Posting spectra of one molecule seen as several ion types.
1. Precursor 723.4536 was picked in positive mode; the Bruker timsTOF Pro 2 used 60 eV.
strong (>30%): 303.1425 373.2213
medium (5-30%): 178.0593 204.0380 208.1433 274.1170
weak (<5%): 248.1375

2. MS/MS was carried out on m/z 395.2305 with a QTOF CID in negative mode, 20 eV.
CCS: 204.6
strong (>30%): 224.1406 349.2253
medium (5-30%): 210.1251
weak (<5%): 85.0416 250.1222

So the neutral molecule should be 350.2322 from 723.4536 as [2M+Na]+; 350.2323 from 395.2305 as [M+HCOO]-.
FORMULA: C18H30N4O3
FRAGMENTS: from the [2M+Na]+ precursor, 373.2213 C18H30N4NaO3+; 303.1425 C13H20N4NaO3+; 274.1170 C12H17N3NaO3+; 208.1433 C11H18N3O+; 204.0380 C7H7N3NaO3+
SMILES: CCC(CC)c1cc(C(=O)NCCNC(=O)NC2CCCCC2)on1
NAME: N-{2-[(cyclohexylcarbamoyl)amino]ethyl}-3-(pentan-3-yl)-1,2-oxazole-5-carboxamide
